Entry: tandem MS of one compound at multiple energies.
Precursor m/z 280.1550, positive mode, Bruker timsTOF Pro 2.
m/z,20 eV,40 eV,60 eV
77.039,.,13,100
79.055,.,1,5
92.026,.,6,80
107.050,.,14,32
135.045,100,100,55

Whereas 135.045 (C8H7O2+) is the most intense fragment under gentle conditions, 77.039 (C6H5+) prevails under harsh ones.
Adduct: [M+H]+
Formula: C15H21NO4
Smiles: COc1ccc(C(=O)N(CC(=O)O)CC(C)(C)C)cc1
